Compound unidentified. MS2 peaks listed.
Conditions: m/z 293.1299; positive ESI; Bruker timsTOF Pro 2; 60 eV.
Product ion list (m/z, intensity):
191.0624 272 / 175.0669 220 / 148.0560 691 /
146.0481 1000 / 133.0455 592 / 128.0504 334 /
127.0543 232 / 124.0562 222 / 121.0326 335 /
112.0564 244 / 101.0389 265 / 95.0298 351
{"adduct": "[M+H]+", "formula": "C15H17FN2O3", "smiles": "CCOCC(O)Cn1nc(-c2ccccc2F)ccc1=O"}
